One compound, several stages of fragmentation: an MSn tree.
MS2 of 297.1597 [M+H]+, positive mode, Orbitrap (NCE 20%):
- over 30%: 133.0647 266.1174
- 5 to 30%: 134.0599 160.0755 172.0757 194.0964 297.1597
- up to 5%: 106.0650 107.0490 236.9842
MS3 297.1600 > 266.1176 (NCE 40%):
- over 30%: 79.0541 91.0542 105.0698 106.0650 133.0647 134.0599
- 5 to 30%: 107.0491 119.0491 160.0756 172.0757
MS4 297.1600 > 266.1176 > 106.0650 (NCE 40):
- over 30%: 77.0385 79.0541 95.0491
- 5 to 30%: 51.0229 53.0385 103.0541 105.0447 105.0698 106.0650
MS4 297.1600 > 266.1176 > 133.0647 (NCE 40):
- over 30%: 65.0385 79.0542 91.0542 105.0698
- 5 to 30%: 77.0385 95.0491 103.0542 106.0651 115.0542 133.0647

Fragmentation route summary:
C18H21N2O2+ -(CH5N)-> C17H16NO2+ -(C10H8O2)-> C7H8N+
C18H21N2O2+ -(CH5N)-> C17H16NO2+ -(C8H7NO)-> C9H9O+
Question: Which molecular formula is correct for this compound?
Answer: C18H20N2O2
Question: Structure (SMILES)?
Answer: CNCc1cccc(NC(=O)C2COc3ccccc3C2)c1
